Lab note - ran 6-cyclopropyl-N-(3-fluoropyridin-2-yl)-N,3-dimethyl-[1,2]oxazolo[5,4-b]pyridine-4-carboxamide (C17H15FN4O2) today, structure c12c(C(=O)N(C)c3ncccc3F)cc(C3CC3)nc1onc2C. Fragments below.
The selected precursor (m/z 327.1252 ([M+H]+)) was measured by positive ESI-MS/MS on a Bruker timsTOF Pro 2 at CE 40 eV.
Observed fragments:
#m/e  RelativeIntensity
118.0659  60
132.0451  61
139.0673  41
145.0770  44
146.0611  55
173.0716  50
187.0870  47
201.0692  97
203.0824  62
215.0800  43
216.0796  48
230.0898  57
256.0891  100
272.1206  93
283.0997  59
311.0940  39
Collision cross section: 170.1
